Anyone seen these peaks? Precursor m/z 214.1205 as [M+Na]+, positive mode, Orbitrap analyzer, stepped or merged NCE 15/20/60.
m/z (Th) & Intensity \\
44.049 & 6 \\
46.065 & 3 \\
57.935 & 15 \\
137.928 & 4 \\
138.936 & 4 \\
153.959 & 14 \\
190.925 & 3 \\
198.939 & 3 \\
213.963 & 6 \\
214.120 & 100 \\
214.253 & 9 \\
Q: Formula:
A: C12H17NO
Q: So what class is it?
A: Benzenoids > Benzene and substituted derivatives > Toluenes
Q: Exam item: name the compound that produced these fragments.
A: Diethyltoluamide
Q: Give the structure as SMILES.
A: CCN(CC)C(=O)c1cccc(C)c1
